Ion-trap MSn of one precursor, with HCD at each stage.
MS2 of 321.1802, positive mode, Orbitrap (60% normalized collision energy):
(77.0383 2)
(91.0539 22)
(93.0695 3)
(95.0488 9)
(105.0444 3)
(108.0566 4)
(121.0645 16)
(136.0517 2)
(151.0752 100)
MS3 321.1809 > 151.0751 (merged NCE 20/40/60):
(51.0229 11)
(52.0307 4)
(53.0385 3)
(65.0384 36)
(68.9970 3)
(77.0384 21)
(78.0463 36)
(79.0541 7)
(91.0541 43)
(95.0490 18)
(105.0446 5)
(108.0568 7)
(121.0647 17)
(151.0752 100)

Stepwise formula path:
C17H25N2O4+ -(C8H14N2O2)-> C9H11O2+
Q: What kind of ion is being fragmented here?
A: [M+H]+
Q: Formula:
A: C17H24N2O4
Q: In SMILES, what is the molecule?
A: C1CC1NC(=O)C1CN(Cc2cc(OC)cc(OC)c2)CCO1
Q: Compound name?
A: N-cyclopropyl-4-[(3,5-dimethoxyphenyl)methyl]morpholine-2-carboxamide
